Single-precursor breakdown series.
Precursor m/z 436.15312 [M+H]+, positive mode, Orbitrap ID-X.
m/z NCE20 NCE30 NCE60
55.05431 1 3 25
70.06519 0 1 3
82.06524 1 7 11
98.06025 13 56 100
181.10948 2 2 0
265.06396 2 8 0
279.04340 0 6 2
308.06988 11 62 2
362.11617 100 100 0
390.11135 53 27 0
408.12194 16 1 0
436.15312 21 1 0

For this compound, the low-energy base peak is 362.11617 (C17H20N3O4S+) and the high-energy base peak is 98.06025 (C5H8NO+).
{"formula": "C20H25N3O6S", "name": "ETHYL 1-{[3-(PYRROLIDINE-1-CARBONYL)-1,2-BENZOXAZOL-5-YL]SULFONYL}PIPERIDINE-4-CARBOXYLATE", "smiles": "CCOC(=O)C1CCN(S(=O)(=O)c2ccc3onc(C(=O)N4CCCC4)c3c2)CC1"}
